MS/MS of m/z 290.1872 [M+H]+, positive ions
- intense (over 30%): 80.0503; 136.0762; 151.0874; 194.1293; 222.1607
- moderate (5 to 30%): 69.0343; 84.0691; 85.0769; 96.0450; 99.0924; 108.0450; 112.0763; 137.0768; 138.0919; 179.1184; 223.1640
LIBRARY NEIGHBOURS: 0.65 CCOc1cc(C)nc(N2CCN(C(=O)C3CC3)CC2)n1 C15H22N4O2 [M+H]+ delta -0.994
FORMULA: C16H23N3O2
NAME: 1-cyclopropanecarbonyl-4-[(6-ethoxypyridin-2-yl)methyl]piperazine
SMILES: CCOc1cccc(CN2CCN(C(=O)C3CC3)CC2)n1
INSTRUMENT: Bruker timsTOF Pro 2
COLLISION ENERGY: 40 eV
CCS: 173.7
